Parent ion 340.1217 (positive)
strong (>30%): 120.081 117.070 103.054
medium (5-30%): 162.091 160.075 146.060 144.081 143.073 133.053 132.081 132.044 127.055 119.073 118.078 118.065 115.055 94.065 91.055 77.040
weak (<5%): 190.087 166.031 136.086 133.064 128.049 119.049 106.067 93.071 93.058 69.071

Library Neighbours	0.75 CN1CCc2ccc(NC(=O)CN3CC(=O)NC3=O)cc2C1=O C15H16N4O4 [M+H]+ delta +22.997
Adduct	[M+H]+
Neutral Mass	339.1140
Formula	C16H21NO5S
Precursor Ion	C16H22NO5S+
Smiles	CC(C(=O)O)c1cccc(NC(=O)CS(=O)(=O)C2CCCC2)c1
Instrument	Bruker timsTOF Pro 2
Collision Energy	60 eV
Ccs	182.2
